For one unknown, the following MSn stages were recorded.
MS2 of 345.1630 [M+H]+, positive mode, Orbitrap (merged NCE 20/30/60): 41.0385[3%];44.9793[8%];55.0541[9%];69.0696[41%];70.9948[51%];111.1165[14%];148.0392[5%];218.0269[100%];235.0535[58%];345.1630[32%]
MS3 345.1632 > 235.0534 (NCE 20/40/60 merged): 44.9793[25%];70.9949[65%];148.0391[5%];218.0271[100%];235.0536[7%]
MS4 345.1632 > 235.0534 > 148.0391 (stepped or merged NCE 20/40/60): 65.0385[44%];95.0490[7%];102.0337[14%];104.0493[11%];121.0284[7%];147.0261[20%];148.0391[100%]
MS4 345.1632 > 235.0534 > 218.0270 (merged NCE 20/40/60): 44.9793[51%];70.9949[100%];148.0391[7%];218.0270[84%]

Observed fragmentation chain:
C19H25N2O2S+ -(C8H14)-> C11H11N2O2S+ -(H3N)-> C11H8NO2S+
- Give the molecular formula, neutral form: C19H24N2O2S
- Putative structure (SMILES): c1(-c2nc(CNC3CCCCC3(C)C)cs2)cccc(C(=O)O)c1
